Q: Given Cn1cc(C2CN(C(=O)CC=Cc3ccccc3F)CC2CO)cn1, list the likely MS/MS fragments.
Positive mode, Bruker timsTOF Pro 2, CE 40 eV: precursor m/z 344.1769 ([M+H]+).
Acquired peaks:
strong (>30%): 95.061 121.077 135.061 [C9H8F+] 135.093 147.093 153.103 163.056 [C10H8FO+]
medium (5-30%): 106.066 109.046 [C7H6F+] 115.055 132.069 133.046 [C9H6F+] 133.077 145.046 [C10H6F+] 164.119 182.130
